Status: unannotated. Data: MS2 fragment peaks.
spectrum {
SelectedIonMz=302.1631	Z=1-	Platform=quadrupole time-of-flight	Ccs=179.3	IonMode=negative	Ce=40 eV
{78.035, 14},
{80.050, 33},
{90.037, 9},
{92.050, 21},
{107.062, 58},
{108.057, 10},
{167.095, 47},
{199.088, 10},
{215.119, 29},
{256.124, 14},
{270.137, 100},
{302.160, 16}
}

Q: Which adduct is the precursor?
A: [M-H]-
Q: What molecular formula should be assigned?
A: C15H21N5O2
Q: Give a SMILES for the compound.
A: CCc1c(C(=O)N2CC(OC)C(c3c[nH]nn3)C2)ccn1C
